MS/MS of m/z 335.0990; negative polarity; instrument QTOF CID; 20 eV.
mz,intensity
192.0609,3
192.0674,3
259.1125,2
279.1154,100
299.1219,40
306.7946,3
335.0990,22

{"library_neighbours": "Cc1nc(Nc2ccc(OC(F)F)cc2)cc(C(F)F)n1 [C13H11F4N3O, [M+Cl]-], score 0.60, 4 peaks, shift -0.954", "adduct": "[M+Cl]-", "formula": "C14H18F2N2O3", "smiles": "O=C(NC1COc2ccccc2C1)N(CCO)CC(F)F"}
